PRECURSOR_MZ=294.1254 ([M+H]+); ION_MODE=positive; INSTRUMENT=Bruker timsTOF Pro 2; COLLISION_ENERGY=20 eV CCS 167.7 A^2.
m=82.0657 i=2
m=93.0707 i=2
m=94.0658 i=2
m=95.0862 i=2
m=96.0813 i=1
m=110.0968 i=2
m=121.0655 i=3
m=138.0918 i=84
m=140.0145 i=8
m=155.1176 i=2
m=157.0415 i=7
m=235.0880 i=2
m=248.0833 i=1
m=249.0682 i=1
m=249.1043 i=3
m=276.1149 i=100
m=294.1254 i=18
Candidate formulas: C9H19F4N3OS (-1.3 ppm), C14H16FN3O3 (+1.9 ppm), C10H20F4NO2P (+4.6 ppm); 27 CHNOPSFCl formulas within 10 ppm. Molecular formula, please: C14H16FN3O3. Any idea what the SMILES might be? O=C1CCC(NC(=O)c2cc(F)cnc2O)C2(CCC2)N1.
